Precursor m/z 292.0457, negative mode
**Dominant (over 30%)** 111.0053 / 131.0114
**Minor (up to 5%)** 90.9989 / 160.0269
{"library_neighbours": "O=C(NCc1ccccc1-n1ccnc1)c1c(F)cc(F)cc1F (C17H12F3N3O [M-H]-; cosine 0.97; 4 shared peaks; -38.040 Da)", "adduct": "[M-H]-", "formula": "C12H6F3N5O", "fragments": "131.0114 C6H2F3-, 111.0053 C6HF2-, 90.9989 C6F-", "smiles": "c1c(F)cc(F)c(C(=O)Nc2ccnc3ncnn23)c1F", "instrument": "Bruker timsTOF Pro 2", "collision_energy": "40 eV", "ccs": "159.7"}
